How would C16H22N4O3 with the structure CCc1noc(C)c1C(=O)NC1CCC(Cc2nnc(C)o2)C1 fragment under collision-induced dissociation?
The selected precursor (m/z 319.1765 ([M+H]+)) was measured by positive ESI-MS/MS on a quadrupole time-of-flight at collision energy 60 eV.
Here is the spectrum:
strong (>30%): 68.013 [C3H2NO+]
medium (5-30%): 67.054 [C5H7+] 96.045 [C5H6NO+] 99.056 [C4H7N2O+]
weak (<5%): 81.069 [C6H9+]
